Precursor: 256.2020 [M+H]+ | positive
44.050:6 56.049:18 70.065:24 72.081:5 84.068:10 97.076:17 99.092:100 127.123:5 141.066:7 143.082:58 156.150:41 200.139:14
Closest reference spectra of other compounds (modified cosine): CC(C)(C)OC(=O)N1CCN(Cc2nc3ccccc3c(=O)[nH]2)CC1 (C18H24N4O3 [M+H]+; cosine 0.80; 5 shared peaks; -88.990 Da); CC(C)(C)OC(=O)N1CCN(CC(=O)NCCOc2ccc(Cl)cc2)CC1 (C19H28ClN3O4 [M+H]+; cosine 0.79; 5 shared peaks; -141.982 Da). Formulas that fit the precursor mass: C13H25N3O2 (+0.2 ppm). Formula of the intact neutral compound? C13H25N3O2. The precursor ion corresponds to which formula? C13H26N3O2+. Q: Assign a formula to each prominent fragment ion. 200.139 C9H18N3O2+; 156.150 C8H18N3+; 143.082 C6H11N2O2+; 99.092 C5H11N2+; 97.076 C5H9N2+; 84.068 C4H8N2+; 70.065 C4H8N+; 56.049 C3H6N+. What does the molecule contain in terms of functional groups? secondary amine, tertiary amine, carbamate, piperazine. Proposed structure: N1CC(CN2CCN(C(=O)OC(C)(C)C)CC2)C1. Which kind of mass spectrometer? Orbitrap ID-X. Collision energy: NCE 60%.
